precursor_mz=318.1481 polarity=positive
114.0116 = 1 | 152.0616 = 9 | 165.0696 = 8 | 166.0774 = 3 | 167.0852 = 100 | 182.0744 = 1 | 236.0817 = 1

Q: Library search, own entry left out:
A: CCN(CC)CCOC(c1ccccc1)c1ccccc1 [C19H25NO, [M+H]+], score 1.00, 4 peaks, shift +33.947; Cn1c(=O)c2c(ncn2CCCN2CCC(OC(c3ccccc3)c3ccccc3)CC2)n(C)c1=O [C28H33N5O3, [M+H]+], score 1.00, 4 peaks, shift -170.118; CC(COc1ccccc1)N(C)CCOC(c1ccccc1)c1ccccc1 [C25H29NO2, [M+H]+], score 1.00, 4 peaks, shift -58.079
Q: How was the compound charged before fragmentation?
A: [M+H]+
Q: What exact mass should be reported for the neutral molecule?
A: 317.1416
Q: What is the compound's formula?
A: C21H19NO2
Q: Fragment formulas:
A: 167.0852 C13H11+; 165.0696 C13H9+; 152.0616 C12H8+
Q: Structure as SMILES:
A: O=C(O)c1ccc(CNCc2ccc(-c3ccccc3)cc2)cc1
Q: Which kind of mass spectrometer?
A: Orbitrap ID-X
Q: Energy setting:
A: NCE 60
